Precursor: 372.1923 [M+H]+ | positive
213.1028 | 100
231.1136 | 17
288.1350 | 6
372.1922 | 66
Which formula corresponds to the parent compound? C20H25N3O4. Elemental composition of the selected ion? C20H26N3O4+. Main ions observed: 288.1350 C15H18N3O3+, 213.1028 C13H13N2O+. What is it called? 2-(1-{3-[(3,5-dimethyl-1H-pyrazol-1-yl)methyl]phenyl}-N-(oxan-4-yl)formamido)acetic acid. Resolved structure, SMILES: Cc1cc(C)n(Cc2cccc(C(=O)N(CC(=O)O)C3CCOCC3)c2)n1. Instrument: Bruker timsTOF Pro 2. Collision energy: 20 eV. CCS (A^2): 188.4.
